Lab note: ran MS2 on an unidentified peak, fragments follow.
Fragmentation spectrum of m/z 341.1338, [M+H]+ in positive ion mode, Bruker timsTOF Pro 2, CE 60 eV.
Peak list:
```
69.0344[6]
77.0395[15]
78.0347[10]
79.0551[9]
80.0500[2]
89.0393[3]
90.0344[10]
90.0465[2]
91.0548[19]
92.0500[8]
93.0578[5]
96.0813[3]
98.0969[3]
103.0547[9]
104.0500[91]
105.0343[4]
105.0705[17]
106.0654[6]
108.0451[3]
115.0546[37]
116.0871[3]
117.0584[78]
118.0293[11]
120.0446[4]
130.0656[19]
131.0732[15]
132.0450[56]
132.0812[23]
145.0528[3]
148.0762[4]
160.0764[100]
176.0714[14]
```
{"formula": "C16H21FN2O3S", "groups": "lactam, sulfonamide, benzene ring, piperidine", "smiles": "CC1(F)CCCN(S(=O)(=O)c2ccc(N3CCCC3=O)cc2)C1", "name": "1-{4-[(3-fluoro-3-methylpiperidin-1-yl)sulfonyl]phenyl}pyrrolidin-2-one"}
